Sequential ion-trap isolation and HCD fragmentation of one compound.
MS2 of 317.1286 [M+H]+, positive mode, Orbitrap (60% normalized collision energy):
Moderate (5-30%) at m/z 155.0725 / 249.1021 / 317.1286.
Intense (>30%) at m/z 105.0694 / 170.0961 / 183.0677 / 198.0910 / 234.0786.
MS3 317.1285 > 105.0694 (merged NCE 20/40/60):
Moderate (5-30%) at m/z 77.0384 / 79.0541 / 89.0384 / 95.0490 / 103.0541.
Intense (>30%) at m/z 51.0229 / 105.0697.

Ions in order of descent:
C20H17N2O2+ -(C12H8N2O2)-> C8H9+
Q: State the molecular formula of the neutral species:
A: C20H16N2O2
Q: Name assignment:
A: 3-(2,4-dimethylphenyl)-2-(2-furyl)-4(3H)-quinazolinone
Q: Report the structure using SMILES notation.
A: Cc1ccc(-n2c(-c3ccco3)nc3ccccc3c2=O)c(C)c1
